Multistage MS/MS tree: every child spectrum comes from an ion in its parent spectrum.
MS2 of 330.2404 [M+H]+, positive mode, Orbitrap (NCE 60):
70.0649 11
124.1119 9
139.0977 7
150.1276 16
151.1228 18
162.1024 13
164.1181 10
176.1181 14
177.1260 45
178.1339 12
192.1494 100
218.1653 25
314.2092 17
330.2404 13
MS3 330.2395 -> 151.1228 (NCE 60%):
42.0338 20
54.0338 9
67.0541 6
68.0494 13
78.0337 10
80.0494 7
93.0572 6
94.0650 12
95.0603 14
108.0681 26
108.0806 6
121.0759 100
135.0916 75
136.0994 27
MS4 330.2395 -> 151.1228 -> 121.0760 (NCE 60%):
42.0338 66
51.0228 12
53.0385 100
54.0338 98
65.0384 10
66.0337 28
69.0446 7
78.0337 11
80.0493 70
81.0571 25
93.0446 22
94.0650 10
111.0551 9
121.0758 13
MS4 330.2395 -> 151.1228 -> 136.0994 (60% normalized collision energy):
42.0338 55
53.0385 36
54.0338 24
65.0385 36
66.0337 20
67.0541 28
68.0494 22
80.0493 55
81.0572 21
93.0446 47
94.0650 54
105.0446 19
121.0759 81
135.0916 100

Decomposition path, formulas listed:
C17H28N7+ -(C8H13N5)-> C9H15N2+ -(C2H6)-> C7H9N2+
C17H28N7+ -(C8H13N5)-> C9H15N2+ -(CH3)-> C8H12N2+
Which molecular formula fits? C17H27N7
SMILES: Cc1nc(N2CCN(CCn3nccn3)CC2)cc(C(C)(C)C)n1
